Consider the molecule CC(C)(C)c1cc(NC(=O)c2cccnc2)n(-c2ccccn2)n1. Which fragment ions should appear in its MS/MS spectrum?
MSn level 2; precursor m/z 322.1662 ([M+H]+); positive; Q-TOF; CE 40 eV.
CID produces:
strong (>30%): 106.029 [C6H4NO+] 227.130 [C13H15N4+] 78.034 [C5H4N+]
medium (5-30%): 171.068 [C9H7N4+] 212.107
weak (<5%): 304.156 [C18H18N5+] 144.057 [C8H6N3+] 248.094 [C14H10N5+] 243.125 [C13H15N4O+]
CCS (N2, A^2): 181.9
